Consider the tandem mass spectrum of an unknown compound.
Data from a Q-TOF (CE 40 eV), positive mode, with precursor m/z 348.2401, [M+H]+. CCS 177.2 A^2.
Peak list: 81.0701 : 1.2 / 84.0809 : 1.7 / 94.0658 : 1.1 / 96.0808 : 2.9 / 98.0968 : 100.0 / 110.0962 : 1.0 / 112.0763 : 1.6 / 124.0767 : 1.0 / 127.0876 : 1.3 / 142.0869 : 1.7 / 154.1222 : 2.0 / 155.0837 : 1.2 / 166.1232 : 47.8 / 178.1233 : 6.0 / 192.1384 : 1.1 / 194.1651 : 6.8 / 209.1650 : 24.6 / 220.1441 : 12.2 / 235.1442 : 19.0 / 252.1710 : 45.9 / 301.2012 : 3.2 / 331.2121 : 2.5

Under [M+H]+, neutral M equals 348.2401 - 1.0073 = 347.2328 Da.
Mass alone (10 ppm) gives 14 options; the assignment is C18H29N5O2, error +2.0 ppm, RDBE 7.
Peak-by-peak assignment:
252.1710 C13H22N3O2+, loss of C5H8N2
235.1442 C13H19N2O2+, loss of C5H11N3
209.1650 C12H21N2O+, loss of C6H9N3O
166.1232 C10H16NO+, loss of C8H14N4O
98.0968 C6H12N+, loss of C12H18N4O2
Cleaved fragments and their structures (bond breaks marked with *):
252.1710 *CC1CCCCN1C(=O)C1CCCN(C(N)=O)C1
235.1442 *CC1CCCCN1C(=O)C1CCCN(C(*)=O)C1
209.1650 *CC1CCCCN1C(=O)C1CCCN(*)C1
98.0968 *CC1CCCCN1*
ID: Cc1cc(C)n(CC2CCCCN2C(=O)C2CCCN(C(N)=O)C2)n1  FORMULA: C18H29N5O2
